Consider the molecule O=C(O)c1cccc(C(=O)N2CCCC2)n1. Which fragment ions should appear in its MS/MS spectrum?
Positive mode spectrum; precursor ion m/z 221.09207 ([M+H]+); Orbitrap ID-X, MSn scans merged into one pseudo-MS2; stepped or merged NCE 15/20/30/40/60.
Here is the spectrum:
Low [0-5%]: 106.02862 | Mid [5-30%]: 70.06493	78.03365	94.02854	96.04423	112.03919	124.03918	140.03409	147.09160	175.08655	193.09703 | High [30-100%]: 221.09193
